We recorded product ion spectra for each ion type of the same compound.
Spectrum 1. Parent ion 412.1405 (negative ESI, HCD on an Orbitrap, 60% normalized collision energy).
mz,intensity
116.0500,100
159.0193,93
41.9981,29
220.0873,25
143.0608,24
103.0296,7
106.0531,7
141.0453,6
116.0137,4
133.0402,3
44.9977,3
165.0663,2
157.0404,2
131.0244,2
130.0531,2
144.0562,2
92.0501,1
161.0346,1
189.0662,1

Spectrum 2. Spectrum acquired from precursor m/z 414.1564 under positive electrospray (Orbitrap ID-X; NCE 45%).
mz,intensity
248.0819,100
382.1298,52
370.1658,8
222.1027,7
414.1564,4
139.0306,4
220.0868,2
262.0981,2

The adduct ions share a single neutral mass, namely 413.1478 from 412.1405 as [M-H]-, 413.1491 from 414.1564 as [M+H]+.
Question: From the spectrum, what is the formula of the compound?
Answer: C23H19N5O3
Question: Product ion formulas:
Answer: from the [M+H]+ precursor, 382.1298 C22H16N5O2+; 370.1658 C22H20N5O+; 248.0819 C15H10N3O+; 222.1027 C14H12N3+
Question: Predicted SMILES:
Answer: c1cc(NC(=O)c2cn(-c3ccccc3)nc2-c2cccnc2)ccc1NC(=O)OC
